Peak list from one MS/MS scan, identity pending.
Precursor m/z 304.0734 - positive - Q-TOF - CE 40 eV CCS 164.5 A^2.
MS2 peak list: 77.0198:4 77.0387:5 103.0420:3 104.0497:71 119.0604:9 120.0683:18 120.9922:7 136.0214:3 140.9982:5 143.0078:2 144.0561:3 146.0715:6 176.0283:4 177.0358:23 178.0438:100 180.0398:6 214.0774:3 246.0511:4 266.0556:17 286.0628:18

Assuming [M+H]+, subtracting the adduct gives 304.0734 - 1.0073 = 303.0661 Da for the neutral.
Of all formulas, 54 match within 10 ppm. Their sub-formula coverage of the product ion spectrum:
C8H14N7O2PS -2.0 ppm, 97%
C12H12F3N3OS +2.7 ppm, 99%
C12H15FNO5P -3.5 ppm, 97%
C8H11FN7O3P +5.4 ppm, 99%
Although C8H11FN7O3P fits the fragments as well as C12H12F3N3OS does, the formula is C12H12F3N3OS (+2.7 ppm, RDBE 7).
Peak-by-peak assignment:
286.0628 C12H11F3N3S+, loss of water (H2O)
266.0556 C12H10F2N3S+, loss of FH3O
180.0398 C5H8F2N3S+, loss of C7H5FO
178.0438 C8H8N3S+, loss of C4H5F3O
146.0715 C8H8N3+, loss of C4H5F3OS
140.9982 C4H4F3S+, loss of C8H9N3O
120.9922 C4H3F2S+, loss of C8H10FN3O
Top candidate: 4,4,4-trifluoro-1-[(5-phenyl-4H-1,2,4-triazol-3-yl)sulfanyl]butan-2-ol, C12H12F3N3OS, SMILES OC(CSc1nnc(-c2ccccc2)[nH]1)CC(F)(F)F
